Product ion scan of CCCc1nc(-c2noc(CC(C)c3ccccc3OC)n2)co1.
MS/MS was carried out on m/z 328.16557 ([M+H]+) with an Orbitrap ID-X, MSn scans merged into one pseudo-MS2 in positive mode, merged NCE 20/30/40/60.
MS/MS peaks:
strong (>30%): 105.06966 [C8H9+] 135.08022 [C9H11O+]
medium (5-30%): 77.03856 [C6H5+] 79.05409 [C6H7+] 95.04910 [C6H7O+] 103.05410 [C8H7+] 152.08170 [C7H10N3O+] 328.16555 [C18H22N3O3+]
weak (<5%): 51.02294 91.05421 [C7H7+] 120.05678 [C8H8O+]
